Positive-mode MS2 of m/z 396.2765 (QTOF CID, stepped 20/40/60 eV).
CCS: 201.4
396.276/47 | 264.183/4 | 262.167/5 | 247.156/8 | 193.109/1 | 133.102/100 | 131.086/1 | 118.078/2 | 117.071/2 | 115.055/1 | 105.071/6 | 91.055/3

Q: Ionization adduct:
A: [M+H]+
Q: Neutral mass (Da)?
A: 395.2685
Q: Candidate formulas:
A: C15H35ClFN9 (+1.1 ppm), C23H33N5O (+1.8 ppm), C18H39FN3O3P (-5.3 ppm), C17H38ClN5O3 (+7.4 ppm), C21H43Cl2NO (-7.5 ppm); 24 CHNOPSFCl formulas within 10 ppm
Q: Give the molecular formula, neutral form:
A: C23H33N5O
Q: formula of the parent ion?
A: C23H34N5O+
Q: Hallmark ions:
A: 91.055 = benzyl/tropylium
Q: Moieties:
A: secondary amine; benzene ring; piperidine; morpholine; pyrimidine
Q: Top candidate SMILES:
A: c1(N2CCOCC2)cc(N2CCCC(NCc3c(C)cc(C)cc3C)C2)ncn1
